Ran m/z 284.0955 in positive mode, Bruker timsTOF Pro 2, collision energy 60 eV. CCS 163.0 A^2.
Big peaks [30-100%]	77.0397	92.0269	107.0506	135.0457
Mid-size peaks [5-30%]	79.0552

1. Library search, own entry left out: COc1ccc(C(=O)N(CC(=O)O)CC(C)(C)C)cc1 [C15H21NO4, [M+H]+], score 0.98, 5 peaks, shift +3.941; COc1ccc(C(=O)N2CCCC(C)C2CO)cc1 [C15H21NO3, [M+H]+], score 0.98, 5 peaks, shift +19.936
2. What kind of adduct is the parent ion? [M+H]+
3. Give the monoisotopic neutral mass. 283.0878
4. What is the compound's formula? C13H17NO4S
5. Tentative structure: c1cc(C(=O)NC(CCSC)C(=O)O)ccc1OC
